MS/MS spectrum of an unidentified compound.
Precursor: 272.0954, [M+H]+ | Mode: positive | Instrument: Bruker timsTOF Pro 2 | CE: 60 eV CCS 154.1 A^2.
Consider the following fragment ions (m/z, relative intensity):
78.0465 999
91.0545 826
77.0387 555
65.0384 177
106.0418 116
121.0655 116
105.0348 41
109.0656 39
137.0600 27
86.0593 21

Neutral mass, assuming [M+H]+: 272.0954 - 1.0073 = 271.0881 Da.
Elemental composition C12H17NO4S (+1.1 ppm, RDBE 5), picked from 24 formulas within 10 ppm.
How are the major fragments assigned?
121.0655 C8H9O+, loss of C4H9NO3S
106.0418 C7H6O+, loss of C5H12NO3S
91.0545 C7H7+, loss of C5H11NO4S
78.0465 C6H6+, loss of C6H12NO4S
77.0387 C6H5+, loss of C6H13NO4S; phenyl
What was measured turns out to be C1COCCN1S(=O)(=O)c1ccc(C)cc1OC, i.e. C12H17NO4S.
